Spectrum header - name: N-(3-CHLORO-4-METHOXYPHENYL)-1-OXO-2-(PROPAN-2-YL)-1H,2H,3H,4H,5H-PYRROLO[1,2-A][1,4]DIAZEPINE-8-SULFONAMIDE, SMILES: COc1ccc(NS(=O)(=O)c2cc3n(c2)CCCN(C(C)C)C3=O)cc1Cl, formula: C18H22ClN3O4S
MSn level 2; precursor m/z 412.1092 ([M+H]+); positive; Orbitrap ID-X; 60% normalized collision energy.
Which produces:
S, 30-100% | 156.0206 [C7H7ClNO+]
M, 5-30% | 106.0283 [C6H4NO+] 142.0051 [C6H5ClNO+] 150.0783 157.0284 192.1253
W, 0-5% | 56.0492 [C3H6N+] 80.0127
